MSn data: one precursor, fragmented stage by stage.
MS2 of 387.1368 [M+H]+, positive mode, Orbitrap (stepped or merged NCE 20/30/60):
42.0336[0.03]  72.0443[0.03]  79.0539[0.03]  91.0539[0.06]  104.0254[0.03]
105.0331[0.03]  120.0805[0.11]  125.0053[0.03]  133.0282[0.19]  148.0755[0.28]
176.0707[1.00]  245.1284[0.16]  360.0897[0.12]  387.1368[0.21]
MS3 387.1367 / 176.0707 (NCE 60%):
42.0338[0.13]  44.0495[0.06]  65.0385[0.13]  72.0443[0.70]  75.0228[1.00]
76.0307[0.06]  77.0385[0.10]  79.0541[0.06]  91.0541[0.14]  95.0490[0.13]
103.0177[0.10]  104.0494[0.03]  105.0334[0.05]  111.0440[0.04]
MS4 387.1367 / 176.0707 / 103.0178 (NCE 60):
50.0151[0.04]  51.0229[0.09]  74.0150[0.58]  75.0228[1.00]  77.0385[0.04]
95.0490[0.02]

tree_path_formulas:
C20H23N2O4S+, minus C10H13NO2S gives C10H10NO2+, minus C3H7NO gives C7H3O+
{"formula": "C20H22N2O4S", "smiles": "CN(C)C(=O)c1cccc(C(=O)NC2CC(S(=O)(=O)c3ccccc3)C2)c1"}
